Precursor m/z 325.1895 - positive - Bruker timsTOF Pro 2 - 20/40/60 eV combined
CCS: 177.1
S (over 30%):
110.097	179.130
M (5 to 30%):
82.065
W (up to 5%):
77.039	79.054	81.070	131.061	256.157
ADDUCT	[M+H]+
NEUTRAL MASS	324.1811
FORMULA	C16H20N8
FRAGMENTS	179.130 C9H15N4+, 110.097 C7H12N+, 82.065 C5H8N+
DIAGNOSTIC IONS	77.039 = phenyl
GROUPS	tertiary amine, benzene ring, piperidine
SMILES	c1ccc(-n2nnnc2CN2CCCCC2Cn2cncn2)cc1
